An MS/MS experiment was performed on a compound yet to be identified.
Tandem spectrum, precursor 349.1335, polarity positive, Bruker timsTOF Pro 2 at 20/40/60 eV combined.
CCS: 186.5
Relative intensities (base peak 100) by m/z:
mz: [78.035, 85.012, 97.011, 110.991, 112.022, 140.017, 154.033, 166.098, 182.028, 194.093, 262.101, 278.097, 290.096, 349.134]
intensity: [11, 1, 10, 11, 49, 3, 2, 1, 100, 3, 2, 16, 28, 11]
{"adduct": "[M+H]+", "neutral_mass": "348.1256", "fragments": "290.096 C14H16N3O2S+; 182.028 C8H8NO2S+; 112.022 C5H6NS+", "formula": "C16H20N4O3S", "name": "N-({5-[4-(3-methyl-1,2,4-oxadiazol-5-yl)piperidine-1-carbonyl]thiophen-2-yl}methyl)acetamide", "smiles": "CC(=O)NCc1ccc(C(=O)N2CCC(c3nc(C)no3)CC2)s1"}
